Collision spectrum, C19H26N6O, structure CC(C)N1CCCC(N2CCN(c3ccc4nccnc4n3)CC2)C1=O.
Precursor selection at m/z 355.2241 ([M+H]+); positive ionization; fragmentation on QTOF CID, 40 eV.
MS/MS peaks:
# Ion m/z,Abund,Annotation
112.113,16,C7H14N+
130.040,2,C7H4N3+
146.072,4,
153.139,5,C9H17N2+
173.083,100,C9H9N4+
183.150,4,C10H19N2O+
199.098,56,C11H11N4+
268.157,3,C15H18N5+
Collision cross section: 189.6
